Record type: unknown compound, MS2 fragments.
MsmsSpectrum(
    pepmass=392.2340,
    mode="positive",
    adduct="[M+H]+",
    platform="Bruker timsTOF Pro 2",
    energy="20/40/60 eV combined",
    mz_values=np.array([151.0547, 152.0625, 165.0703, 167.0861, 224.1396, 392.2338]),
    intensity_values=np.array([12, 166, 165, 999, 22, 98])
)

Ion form [M+H]+; neutral M computed as 392.2340 - 1.0073 = 391.2267.
Taking C24H29N3O2 from the 45 candidates at 10 ppm (+1.9 ppm error, RDBE 12).
Sub-formulas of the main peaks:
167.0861 C13H11+, loss of C11H19N3O2
165.0703 C13H9+, loss of C11H21N3O2
Compound: OC(COC(c1ccccc1)c1ccccc1)CN1CCC(c2ccn[nH]2)CC1; Formula: C24H29N3O2
